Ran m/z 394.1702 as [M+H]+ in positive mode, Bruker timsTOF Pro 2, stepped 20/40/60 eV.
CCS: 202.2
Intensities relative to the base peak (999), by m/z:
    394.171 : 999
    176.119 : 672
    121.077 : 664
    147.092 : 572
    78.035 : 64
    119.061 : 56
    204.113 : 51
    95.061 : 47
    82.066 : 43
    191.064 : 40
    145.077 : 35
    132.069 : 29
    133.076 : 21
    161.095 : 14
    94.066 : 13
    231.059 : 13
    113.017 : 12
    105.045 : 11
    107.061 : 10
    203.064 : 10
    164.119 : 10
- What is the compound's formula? C21H23N5OS
- Structural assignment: C(C(=O)Nc1nc(Cc2ccccc2)cs1)N1CCN(c2ccccn2)CC1
